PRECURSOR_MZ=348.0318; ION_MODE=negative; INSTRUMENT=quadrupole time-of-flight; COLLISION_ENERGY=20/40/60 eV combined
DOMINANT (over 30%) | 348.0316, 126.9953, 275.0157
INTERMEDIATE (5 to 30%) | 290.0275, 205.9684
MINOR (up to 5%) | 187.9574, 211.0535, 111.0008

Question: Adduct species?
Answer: [M-H]-
Question: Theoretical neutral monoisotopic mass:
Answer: 349.0387
Question: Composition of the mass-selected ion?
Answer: C13H15ClNO6S-
Question: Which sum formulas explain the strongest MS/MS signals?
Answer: 290.0275 C11H13ClNO4S-, 275.0157 C11H12ClO4S-, 205.9684 C6H5ClNO3S-, 187.9574 C6H3ClNO2S-, 126.9953 C6H4ClO-
Question: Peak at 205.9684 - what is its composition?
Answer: C6H5ClNO3S-
Question: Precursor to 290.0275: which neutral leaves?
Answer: C2H2O2
Question: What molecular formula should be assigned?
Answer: C13H16ClNO6S
Question: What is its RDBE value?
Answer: 6
Question: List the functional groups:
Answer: carboxylic acid; sulfonamide; benzene ring; aryl chloride
Question: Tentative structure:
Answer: c1cc(Cl)cc(S(=O)(=O)NCC(=O)O)c1OCC1CCOC1
